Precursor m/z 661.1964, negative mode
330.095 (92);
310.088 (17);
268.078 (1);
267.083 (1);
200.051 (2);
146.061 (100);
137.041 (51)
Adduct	[2M-H]-
Formula	C18H15F2NO3
Groups	carboxylic acid; amide; benzene ring; aryl fluoride
Smiles	O=C(O)CC(NC(=O)C1Cc2ccccc21)c1ccc(F)cc1F
Instrument	Bruker timsTOF Pro 2
Collision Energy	40 eV
Ccs	246.7
